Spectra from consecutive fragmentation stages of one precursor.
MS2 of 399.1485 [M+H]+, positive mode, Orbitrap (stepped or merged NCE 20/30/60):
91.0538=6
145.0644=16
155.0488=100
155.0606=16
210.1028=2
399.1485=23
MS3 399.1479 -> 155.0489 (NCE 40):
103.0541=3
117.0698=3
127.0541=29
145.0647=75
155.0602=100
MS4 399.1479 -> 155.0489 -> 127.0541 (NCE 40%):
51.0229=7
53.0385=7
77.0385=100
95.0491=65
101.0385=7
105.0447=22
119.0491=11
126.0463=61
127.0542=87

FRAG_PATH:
C20H23N4O3S+ -(C9H16N4O2S)-> C11H7O+ -(CO)-> C10H7+
{"formula": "C20H22N4O3S", "smiles": "c1(C(=O)N2CCCN(S(=O)(=O)c3cn(C)cn3)CC2)cccc2ccccc12"}
